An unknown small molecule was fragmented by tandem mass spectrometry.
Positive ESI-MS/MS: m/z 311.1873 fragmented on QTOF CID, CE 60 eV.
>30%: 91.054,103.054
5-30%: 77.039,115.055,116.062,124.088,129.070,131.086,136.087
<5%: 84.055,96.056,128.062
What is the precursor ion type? [M+H]+
m/z 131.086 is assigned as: C10H11+
Chemical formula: C18H22N4O
Anyone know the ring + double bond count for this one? 10
Which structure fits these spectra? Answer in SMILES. O=C(NCCc1nncn1C1CC1)C1(c2ccccc2)CCC1
